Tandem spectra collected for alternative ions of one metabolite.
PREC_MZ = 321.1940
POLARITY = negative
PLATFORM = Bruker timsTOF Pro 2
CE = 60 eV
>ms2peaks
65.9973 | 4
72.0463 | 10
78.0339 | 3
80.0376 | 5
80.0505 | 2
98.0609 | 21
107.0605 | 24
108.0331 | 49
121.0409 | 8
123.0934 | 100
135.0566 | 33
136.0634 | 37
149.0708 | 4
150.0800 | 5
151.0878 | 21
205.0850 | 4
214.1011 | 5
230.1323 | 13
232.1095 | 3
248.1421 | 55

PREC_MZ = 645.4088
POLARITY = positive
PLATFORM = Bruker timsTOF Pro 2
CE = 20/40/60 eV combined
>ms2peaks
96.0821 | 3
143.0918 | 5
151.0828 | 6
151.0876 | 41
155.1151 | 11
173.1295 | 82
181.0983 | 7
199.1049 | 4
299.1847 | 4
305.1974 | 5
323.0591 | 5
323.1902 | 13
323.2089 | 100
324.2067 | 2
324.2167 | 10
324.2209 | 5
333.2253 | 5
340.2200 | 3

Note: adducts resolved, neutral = 322.2013 from 321.1940 as [M-H]-, 322.2008 from 645.4088 as [2M+H]+.
- Which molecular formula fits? C16H26N4O3
- Which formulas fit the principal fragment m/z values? from the [2M+H]+ precursor, 323.2089 C16H27N4O3+, 305.1974 C16H25N4O2+, 181.0983 C9H13N2O2+, 173.1295 C8H17N2O2+, 151.0876 C8H11N2O+
- Which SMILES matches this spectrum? CNC(=O)CC1(O)CCCN(C(=O)c2c[nH]nc2C(C)(C)C)C1
